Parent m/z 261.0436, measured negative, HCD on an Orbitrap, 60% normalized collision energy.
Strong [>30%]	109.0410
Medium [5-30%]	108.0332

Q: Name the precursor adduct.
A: [M-H]-
Q: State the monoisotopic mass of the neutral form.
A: 262.0509
Q: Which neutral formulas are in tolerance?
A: C13H11ClN2O2 (-0.1 ppm), C12H11N2O3P (+0.6 ppm), C10H14O6S (-0.9 ppm); 18 CHNOPSFCl formulas within 5 ppm
Q: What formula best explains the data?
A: C13H11ClN2O2
Q: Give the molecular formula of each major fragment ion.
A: 109.0410 C5H5N2O-; 108.0332 C5H4N2O-
Q: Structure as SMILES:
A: O=C(Cc1cccc(Cl)c1)Nc1c[nH]ccc1=O
Q: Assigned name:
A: 2-(3-chlorophenyl)-N-(4-hydroxypyridin-3-yl)acetamide
